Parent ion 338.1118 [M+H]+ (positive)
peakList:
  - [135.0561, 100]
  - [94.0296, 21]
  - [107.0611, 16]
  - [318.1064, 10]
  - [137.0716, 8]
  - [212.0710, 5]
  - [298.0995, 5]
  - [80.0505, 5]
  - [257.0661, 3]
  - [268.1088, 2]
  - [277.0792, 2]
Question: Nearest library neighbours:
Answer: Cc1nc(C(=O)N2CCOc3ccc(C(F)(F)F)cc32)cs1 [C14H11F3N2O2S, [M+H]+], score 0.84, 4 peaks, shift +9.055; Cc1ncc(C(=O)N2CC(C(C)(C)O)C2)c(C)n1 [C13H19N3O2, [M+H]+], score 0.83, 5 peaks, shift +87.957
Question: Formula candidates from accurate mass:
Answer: C9H14F3N9S (+0.1 ppm), C16H14F3N3O2 (+2.1 ppm), C13H18ClF6N (+3.9 ppm); 72 CHNOPSFCl formulas within 10 ppm
Question: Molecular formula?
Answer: C16H14F3N3O2
Question: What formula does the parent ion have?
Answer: C16H15F3N3O2+
Question: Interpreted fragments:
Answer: 318.1064 C16H14F2N3O2+; 298.0995 C16H13FN3O2+
Question: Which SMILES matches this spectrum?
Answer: Cc1ncc(C(=O)N2CCOc3ccc(C(F)(F)F)cc32)c(C)n1
Question: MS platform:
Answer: Bruker timsTOF Pro 2
Question: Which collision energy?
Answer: 40 eV
Question: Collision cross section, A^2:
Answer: 168.8
